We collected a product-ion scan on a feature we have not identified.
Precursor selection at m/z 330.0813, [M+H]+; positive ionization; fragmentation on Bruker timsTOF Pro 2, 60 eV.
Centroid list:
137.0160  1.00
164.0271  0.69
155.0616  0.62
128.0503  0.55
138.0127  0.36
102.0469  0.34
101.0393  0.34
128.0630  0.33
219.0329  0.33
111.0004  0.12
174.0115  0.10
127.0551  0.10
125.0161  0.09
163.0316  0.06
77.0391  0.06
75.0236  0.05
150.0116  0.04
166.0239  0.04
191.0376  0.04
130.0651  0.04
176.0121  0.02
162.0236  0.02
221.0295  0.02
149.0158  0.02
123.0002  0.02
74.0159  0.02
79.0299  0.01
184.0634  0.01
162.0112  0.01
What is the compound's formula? C17H13ClFN3O
Substructures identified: amide, benzene ring, pyrazole, aryl fluoride, aryl chloride
Canonical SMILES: Cc1c(C(=O)Nc2ccccc2F)n[nH]c1-c1ccc(Cl)cc1
